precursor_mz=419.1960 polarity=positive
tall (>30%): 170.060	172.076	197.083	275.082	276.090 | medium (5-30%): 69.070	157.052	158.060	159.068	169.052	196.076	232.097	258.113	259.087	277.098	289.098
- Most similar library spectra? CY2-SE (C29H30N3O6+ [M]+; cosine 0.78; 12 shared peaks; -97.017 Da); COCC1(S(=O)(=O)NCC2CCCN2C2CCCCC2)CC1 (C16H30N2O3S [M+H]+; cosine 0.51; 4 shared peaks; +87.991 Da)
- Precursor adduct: [M+H]+
- Formulas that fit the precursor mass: C25H26N2O4 (-1.3 ppm), C20H26F4N2O3 (+1.8 ppm), C25H32ClFS (-2.4 ppm), C24H29F2O2P (+3.3 ppm); 65 CHNOPSFCl formulas within 5 ppm
- Formula: C25H26N2O4
- Can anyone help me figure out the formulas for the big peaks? 197.083 C13H11NO+; 172.076 C11H10NO+; 170.060 C11H8NO+
- Which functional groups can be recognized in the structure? aniline nitrogen; benzene ring
- Name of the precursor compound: CY2
- Deduced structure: CCN1C(=CC=Cc2oc3ccccc3[n+]2CCCCCC(=O)[O-])Oc2ccccc21
- Which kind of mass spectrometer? Orbitrap ID-X
- Energy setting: NCE 60%
